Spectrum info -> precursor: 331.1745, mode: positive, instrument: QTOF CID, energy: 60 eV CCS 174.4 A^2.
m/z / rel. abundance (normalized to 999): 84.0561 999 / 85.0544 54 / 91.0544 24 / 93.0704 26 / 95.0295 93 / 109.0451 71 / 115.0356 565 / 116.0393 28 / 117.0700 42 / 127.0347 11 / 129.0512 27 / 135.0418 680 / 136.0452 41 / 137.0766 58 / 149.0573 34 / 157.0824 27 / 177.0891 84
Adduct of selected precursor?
[M+H]+
What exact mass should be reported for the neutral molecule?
330.1667
Possible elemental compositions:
C10H19FN10O2 (-1.3 ppm), C15H21F3N4O (+1.4 ppm), C15H24F2N4S (-5.3 ppm), C10H22N10OS (-8.0 ppm); 42 CHNOPSFCl formulas within 10 ppm
Which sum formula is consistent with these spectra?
C15H21F3N4O
Main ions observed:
135.0418 C6H6F3+; 115.0356 C6H5F2+; 84.0561 C3H6N3+
From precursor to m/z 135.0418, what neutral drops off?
C9H16N4O
Compound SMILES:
CN(Cc1nncn1C)C(=O)C1C2CCC(CC2)C1C(F)(F)F
